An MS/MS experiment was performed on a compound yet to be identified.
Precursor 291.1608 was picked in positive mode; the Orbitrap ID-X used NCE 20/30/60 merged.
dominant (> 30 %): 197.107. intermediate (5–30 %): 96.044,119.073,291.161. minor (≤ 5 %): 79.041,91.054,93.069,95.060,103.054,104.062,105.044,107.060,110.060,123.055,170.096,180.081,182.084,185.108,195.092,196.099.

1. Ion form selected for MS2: [M+H]+
2. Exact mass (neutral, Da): 290.1531
3. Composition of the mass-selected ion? C18H19N4+
4. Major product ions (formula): 197.107 C13H13N2+; 182.084 C12H10N2+; 119.073 C8H9N+; 107.060 C6H7N2+; 91.054 C7H7+
5. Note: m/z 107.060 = C6H7N2+
6. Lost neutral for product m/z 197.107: C5H6N2
7. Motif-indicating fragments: 91.054 = benzyl/tropylium
8. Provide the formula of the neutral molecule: C18H18N4
9. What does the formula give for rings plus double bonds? 12
10. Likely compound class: Benzylamines
11. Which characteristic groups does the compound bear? aniline nitrogen; benzene ring; pyridine
12. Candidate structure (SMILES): c1(CNc2ccccn2)ccc(CNc2ccccn2)cc1
